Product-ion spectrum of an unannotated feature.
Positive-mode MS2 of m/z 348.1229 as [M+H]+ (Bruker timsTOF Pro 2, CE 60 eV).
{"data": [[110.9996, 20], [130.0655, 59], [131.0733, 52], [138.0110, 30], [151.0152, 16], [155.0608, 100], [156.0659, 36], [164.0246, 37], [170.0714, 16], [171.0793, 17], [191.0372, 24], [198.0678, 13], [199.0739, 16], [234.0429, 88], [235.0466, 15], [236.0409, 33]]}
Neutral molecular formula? C16H18ClN5O2
Assigned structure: CCN1CN(C(=O)Nc2nn(-c3ccccc3Cl)cc2C)CC1=O
